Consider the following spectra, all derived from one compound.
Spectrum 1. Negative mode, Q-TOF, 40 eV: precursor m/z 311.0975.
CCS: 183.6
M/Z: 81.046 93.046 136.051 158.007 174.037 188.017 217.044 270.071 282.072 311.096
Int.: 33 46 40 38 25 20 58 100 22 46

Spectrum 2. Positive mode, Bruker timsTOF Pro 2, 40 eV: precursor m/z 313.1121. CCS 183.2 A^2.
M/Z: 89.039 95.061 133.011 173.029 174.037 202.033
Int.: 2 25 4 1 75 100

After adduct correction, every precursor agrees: 312.1048 from 311.0975 as [M-H]-; 312.1048 from 313.1121 as [M+H]+.
Molecular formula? C16H16N4OS
Major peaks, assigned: from the [M+H]+ precursor, 202.033 C11H8NOS+; 174.037 C10H8NS+; 95.061 C5H7N2+
Q: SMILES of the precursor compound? Cc1nc(-c2ccc(C(=O)NCCc3ncc[nH]3)cc2)cs1
